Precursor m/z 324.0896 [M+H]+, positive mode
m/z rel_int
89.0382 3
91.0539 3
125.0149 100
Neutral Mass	323.0825
Formula	C18H14ClN3O
Fragments	125.0149 C7H6Cl+
Smiles	N#Cc1nc(Cc2ccccc2)oc1NCc1ccccc1Cl
Instrument	Orbitrap ID-X
Collision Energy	NCE 60
